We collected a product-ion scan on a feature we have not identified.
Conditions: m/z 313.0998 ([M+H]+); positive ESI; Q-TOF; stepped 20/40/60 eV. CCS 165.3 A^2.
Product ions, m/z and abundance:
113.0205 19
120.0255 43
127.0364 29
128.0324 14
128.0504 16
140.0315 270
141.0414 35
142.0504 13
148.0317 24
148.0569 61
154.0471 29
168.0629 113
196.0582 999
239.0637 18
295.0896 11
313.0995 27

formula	C14H14F2N2O4
rdbe	8
groups	carboxylic acid, amide, lactam, benzene ring, aryl fluoride
smiles	CC(C(=O)O)C(=O)NC1CC(=O)N(c2c(F)cccc2F)C1
name	2-{[1-(2,6-difluorophenyl)-5-oxopyrrolidin-3-yl]carbamoyl}-2-methylacetic acid
